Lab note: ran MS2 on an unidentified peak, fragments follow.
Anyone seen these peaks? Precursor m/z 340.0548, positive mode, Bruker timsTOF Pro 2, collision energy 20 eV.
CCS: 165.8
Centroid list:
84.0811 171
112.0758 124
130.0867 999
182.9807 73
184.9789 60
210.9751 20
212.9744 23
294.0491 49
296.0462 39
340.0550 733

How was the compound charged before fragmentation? [M+H]+. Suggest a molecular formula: C15H18BrNO3. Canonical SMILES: CC1(C(=O)O)CCN(C(=O)CCc2ccccc2Br)C1.
